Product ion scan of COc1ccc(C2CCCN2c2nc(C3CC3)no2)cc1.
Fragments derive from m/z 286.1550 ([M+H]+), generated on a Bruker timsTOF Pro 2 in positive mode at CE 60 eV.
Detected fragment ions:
| m/z | rel. int. | ion |
|---|---|---|
| 65.039 | 3 | C5H5+ |
| 77.039 | 39 | C6H5+ |
| 79.054 | 9 | C6H7+ |
| 91.055 | 100 | C7H7+ |
| 103.055 | 59 | C8H7+ |
| 105.070 | 15 | C8H9+ |
| 106.042 | 5 | C5H4N3+ |
| 107.049 | 13 | C7H7O+ |
| 115.055 | 42 | C9H7+ |
| 116.062 | 28 | C9H8+ |
| 117.070 | 22 | C9H9+ |
| 121.065 | 90 | C8H9O+ |
| 127.055 | 29 | C10H7+ |
| 128.062 | 47 | C10H8+ |
| 129.070 | 27 | C10H9+ |
| 131.050 | 78 | C9H7O+ |
| 133.065 | 5 | C9H9O+ |
| 144.057 | 15 | C8H6N3+ |
| 145.065 | 20 | C10H9O+ |
| 146.073 | 35 | C8H8N3+ |
Collision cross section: 163.3
